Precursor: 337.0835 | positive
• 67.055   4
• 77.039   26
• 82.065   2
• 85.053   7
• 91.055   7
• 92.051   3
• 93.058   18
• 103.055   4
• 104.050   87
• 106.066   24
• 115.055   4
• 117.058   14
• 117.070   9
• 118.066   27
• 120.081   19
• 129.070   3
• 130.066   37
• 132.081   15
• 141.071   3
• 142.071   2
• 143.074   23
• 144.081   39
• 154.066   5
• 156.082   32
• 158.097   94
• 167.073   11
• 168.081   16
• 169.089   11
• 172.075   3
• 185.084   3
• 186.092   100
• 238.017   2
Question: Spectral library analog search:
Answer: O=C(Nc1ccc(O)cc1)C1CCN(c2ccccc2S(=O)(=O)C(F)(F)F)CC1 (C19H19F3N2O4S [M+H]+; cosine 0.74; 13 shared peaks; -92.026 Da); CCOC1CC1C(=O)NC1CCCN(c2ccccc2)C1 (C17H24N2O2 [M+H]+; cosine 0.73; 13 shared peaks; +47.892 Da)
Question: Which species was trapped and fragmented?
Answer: [M+H]+
Question: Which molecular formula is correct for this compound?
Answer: C13H15F3N2O3S
Question: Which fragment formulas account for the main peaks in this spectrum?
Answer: 186.092 C12H12NO+; 120.081 C8H10N+; 77.039 C6H5+
Question: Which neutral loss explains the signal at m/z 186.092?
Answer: CH4F3NO2S
Question: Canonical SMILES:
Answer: O=S(=O)(c1ccccc1N1CCC(C(N)=O)CC1)C(F)(F)F
Question: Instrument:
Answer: Bruker timsTOF Pro 2
Question: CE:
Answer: 60 eV
Question: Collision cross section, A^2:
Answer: 161.8
